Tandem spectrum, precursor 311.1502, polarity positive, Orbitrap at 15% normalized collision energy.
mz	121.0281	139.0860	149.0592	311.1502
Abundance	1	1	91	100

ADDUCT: [M+H]+
FORMULA: C17H18N4O2
FRAGMENTS: 149.0592 C9H9O2+
GROUPS: amide, benzene ring, pyridine, imidazole
SMILES: CCOc1ccc(C(=O)Nc2nc3cccnc3n2CC)cc1
